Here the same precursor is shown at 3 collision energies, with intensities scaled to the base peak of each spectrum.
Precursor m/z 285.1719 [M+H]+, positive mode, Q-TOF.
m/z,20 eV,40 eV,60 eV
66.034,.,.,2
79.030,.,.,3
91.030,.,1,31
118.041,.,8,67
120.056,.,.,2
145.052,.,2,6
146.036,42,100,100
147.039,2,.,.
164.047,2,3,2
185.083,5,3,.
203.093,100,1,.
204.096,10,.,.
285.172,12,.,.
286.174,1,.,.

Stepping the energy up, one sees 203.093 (C10H11N4O+) lose its lead to 146.036 (C7H4N3O+).
{"formula": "C16H20N4O", "smiles": "O=C(c1cn2cccnc2n1)N(C1CCCCC1)C1CC1"}
